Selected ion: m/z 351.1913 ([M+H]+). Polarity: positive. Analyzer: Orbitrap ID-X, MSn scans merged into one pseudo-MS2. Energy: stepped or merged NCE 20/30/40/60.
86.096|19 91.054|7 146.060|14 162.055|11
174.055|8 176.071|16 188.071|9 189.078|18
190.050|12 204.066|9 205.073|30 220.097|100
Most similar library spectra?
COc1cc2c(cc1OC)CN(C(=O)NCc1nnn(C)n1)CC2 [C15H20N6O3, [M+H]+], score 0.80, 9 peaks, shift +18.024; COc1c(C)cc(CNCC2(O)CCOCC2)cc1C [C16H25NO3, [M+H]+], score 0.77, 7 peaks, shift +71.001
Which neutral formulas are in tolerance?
C18H26N2O5 (-0.4 ppm), C18H29ClF2O2 (+4.6 ppm), C9H25F3N8OS (+4.6 ppm); 20 CHNOPSFCl formulas within 5 ppm
Which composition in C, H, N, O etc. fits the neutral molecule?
C18H26N2O5
Characteristic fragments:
91.054 = benzyl/tropylium; 86.096 = leucine/isoleucine immonium
Which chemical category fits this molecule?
Carboxylic acids and derivatives
SMILES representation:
O(C)c1cc2c(cc1OC)CCN(C(=O)NC(CC(C)C)C(=O)O)C2
